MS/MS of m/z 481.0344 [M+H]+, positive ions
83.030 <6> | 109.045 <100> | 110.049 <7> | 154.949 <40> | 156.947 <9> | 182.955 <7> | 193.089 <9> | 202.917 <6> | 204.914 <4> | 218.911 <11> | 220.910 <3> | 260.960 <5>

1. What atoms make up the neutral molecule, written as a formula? C19H18BrFN4O3S
2. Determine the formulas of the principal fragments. 218.911 C6H4BrO2S+, 154.949 C6H4Br+, 109.045 C7H6F+
3. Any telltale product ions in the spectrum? 109.045 = fluorobenzyl
4. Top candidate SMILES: c1(F)cccc(Cn2cnc(NC(=O)CCCS(=O)(=O)c3cccc(Br)c3)n2)c1
5. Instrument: Bruker timsTOF Pro 2
6. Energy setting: 60 eV
7. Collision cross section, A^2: 206.9
